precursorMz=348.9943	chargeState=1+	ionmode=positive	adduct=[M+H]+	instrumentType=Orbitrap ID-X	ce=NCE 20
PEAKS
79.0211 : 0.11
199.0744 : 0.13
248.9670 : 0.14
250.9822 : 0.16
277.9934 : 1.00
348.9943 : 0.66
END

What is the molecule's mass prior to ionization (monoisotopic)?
347.9858
Q: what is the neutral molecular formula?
C13H9BrN4O3
Molecular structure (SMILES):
O=C1CN(N=Cc2ncc(-c3ccc(Br)cc3)o2)C(=O)N1
Identified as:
Azumolene
